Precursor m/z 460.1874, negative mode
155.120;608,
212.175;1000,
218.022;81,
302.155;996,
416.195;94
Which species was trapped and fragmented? [M+HCOO]-. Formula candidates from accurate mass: C17H29N5O5S (+0.6 ppm), C19H30ClF4NO2 (-2.2 ppm), C16H33NO9S (+3.8 ppm), C25H25F4N (-7.5 ppm); 105 CHNOPSFCl formulas within 10 ppm. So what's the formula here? C17H29N5O5S. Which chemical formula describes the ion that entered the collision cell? C18H30N5O7S-. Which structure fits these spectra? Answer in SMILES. Cn1cc(S(=O)(=O)N2CCCN(CC(=O)NC(C)(C)C)CC2)c(=O)n(C)c1=O. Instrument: Bruker timsTOF Pro 2. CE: 40 eV. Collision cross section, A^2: 201.3.
